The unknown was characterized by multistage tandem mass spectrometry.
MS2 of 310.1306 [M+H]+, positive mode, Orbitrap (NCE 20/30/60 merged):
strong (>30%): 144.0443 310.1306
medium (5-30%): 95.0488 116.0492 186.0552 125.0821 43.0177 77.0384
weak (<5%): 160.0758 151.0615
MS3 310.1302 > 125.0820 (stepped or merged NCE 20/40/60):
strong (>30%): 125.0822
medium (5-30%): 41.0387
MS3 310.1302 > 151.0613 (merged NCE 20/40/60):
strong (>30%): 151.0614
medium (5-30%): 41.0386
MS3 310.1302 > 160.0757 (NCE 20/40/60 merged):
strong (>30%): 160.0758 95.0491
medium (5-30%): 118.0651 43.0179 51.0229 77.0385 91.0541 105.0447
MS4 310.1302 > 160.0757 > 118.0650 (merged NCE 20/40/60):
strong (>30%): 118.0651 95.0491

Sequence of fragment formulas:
C16H16N5O2+ -(C11H7NO2)-> C5H9N4+
C16H16N5O2+ -(C10H9NO)-> C6H7N4O+
C16H16N5O2+ -(C6H6N4O)-> C10H10NO+ -(C2H2O)-> C8H8N+
formula	C16H15N5O2
name	N-(4-cyclopropyl-4H-1,2,4-triazol-3-yl)-5-methyl-3-phenyl-1,2-oxazole-4-carboxamide
smiles	Cc1onc(-c2ccccc2)c1C(=O)Nc1nncn1C1CC1
